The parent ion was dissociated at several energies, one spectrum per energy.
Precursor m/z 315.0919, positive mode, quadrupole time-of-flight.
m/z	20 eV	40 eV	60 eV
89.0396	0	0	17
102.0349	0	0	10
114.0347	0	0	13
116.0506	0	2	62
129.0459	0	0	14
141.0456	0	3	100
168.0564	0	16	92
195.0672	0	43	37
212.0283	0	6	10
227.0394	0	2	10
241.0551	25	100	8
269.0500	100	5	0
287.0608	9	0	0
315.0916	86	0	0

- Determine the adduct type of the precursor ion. [M+H]+
- Candidate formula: C15H14N4O2S
- Suggested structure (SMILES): CCOC(=O)CSc1ncnc2c1cnn2-c1ccccc1
